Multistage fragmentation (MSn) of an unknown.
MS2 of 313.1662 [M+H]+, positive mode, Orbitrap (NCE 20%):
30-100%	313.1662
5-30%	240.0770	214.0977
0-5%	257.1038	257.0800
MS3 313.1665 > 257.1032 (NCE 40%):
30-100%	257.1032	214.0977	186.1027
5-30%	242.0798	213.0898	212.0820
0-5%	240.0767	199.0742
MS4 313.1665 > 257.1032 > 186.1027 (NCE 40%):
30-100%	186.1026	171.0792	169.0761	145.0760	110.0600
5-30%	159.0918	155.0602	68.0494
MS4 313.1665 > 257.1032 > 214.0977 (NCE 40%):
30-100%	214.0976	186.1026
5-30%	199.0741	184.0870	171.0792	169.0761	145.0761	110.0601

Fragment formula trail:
C17H21N4O2+ -(C4H8)-> C13H13N4O2+ -(C2HNO2)-> C11H12N3+
C17H21N4O2+ -(C4H8)-> C13H13N4O2+ -(CHNO)-> C12H12N3O+
1. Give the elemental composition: C17H20N4O2
2. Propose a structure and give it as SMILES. c1ccc(C)c2nc3c(cc(C(=O)NC(C)CC)n3C)c(=O)n12
